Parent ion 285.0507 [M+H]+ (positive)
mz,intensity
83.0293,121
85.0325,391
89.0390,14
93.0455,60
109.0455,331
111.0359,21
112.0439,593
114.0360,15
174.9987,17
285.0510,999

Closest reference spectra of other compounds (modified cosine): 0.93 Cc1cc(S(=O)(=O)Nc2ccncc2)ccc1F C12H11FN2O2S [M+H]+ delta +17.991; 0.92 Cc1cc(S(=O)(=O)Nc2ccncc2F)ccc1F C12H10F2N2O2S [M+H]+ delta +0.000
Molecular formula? C12H10F2N2O2S
Which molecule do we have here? 3-fluoro-N-(3-fluoropyridin-4-yl)-5-methylbenzene-1-sulfonamide
Structure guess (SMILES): Cc1cc(F)cc(S(=O)(=O)Nc2ccncc2F)c1
Instrument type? Bruker timsTOF Pro 2
Which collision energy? 20/40/60 eV combined
Collision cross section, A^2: 163.8
